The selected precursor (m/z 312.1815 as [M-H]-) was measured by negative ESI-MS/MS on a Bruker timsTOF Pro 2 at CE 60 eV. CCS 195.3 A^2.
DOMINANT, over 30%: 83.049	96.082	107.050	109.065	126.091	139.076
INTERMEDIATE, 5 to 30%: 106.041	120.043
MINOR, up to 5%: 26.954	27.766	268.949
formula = C16H27NO5
smiles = COCC1(C(=O)O)CCN(C(=O)CCC2CCCCO2)CC1
